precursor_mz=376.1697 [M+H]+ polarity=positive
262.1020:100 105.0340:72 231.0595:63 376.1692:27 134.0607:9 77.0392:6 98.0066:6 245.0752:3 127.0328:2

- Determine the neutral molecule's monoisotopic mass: 375.1617
- Formula: C19H25N3O3S
- What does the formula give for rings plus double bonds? 9
- Structure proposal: CN(Cc1csc(CNC(=O)c2ccccc2)n1)C1(CO)CCOCC1
- Instrument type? Bruker timsTOF Pro 2
- Collision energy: 20/40/60 eV combined
- Collision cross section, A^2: 183.8
